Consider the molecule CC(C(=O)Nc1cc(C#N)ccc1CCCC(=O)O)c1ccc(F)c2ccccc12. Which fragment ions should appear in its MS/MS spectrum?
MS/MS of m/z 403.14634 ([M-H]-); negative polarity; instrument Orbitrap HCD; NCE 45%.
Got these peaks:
59.01338 (12), 71.01344 (16), 131.06107 (99), 141.04565 (3), 143.06108 (53), 157.04022 (16), 159.09235 (100), 161.04044 (5), 169.04083 (5), 171.06097 (4), 173.07677 (59), 185.07146 (61), 203.08197 (70)
